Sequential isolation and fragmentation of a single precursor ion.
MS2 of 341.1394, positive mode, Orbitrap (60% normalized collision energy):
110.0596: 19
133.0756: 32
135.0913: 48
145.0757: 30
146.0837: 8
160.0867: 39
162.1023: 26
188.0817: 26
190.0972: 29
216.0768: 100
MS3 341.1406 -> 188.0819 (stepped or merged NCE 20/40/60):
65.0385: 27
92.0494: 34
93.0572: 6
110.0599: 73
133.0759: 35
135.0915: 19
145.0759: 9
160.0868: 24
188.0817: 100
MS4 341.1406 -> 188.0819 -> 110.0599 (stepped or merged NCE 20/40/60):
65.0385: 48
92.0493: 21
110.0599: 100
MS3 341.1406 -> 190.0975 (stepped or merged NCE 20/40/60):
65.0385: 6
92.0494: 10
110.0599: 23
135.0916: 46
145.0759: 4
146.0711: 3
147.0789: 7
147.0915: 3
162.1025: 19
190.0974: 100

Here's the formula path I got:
C18H18FN4O2+ -(C8H8FNO)-> C10H10N3O+
C18H18FN4O2+ -(C8H6FNO)-> C10H12N3O+
- Which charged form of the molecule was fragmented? [M+H]+
- Which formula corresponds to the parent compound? C18H17FN4O2
- Output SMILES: Cc1ccn2c(=O)c(NC(=O)Nc3ccc(C)c(F)c3)c(C)nc2c1
